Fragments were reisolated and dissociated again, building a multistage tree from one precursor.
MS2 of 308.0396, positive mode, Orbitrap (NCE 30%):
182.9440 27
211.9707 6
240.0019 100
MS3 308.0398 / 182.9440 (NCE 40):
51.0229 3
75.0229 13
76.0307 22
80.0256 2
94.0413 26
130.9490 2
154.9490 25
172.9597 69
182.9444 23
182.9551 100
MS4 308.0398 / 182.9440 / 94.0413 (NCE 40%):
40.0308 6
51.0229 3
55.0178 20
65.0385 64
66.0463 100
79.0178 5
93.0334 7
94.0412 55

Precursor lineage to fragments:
C13H15BrN3O+, minus C6H11N3 gives C7H4BrO+
ADDUCT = [M+H]+
FORMULA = C13H14BrN3O
SMILES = O=C(NCCCn1ccnc1)c1cccc(Br)c1
